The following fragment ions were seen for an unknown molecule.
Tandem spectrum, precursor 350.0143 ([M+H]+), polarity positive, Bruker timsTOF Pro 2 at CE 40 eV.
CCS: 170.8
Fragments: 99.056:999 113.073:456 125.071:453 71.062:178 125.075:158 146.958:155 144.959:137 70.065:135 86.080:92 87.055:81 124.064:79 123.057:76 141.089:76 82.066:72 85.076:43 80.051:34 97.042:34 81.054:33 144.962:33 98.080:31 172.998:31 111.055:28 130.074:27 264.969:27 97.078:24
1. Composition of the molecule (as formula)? C12H13Cl2N3O3S
2. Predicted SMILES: O=C1NCCN1C1CN(S(=O)(=O)c2cccc(Cl)c2Cl)C1
